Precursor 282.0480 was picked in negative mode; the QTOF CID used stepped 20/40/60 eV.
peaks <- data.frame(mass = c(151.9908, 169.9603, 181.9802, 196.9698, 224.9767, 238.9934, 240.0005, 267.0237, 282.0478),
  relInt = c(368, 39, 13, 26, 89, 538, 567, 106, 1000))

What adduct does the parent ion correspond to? [M-H]-. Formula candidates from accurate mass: C12H14ClN3OS (+2.4 ppm), C18H6FN3 (+2.5 ppm), C13H15ClNO2P (+8.4 ppm); 40 CHNOPSFCl formulas within 10 ppm. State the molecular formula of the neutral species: C12H14ClN3OS. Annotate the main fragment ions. 267.0237 C11H10ClN3OS-; 240.0005 C9H7ClN3OS-; 238.9934 C9H6ClN3OS-; 224.9767 C8H4ClN3OS-. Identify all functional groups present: methoxy; thioether; benzene ring; aryl chloride. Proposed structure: c1cc(Cl)cc(-c2n[nH]c(SCCC)n2)c1OC.
